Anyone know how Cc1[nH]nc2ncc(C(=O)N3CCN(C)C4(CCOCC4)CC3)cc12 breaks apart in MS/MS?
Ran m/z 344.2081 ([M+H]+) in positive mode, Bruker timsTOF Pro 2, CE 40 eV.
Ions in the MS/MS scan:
m/e	I(rel)
79.0549	3
81.0705	9
132.0557	4
160.0512	62
203.0935	39
217.1090	100
313.1673	3
